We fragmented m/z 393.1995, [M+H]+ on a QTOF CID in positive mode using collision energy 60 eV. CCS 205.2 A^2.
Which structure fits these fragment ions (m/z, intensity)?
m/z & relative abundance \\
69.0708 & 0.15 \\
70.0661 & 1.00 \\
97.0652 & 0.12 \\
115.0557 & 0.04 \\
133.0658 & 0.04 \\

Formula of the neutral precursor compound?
C21H26F2N2O3
Q: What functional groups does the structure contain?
amide, benzene ring, pyrrolidine
Canonical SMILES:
O=C(NC1CC1c1ccc(OC(F)F)cc1)C1CCCN1C(=O)C1CCCC1
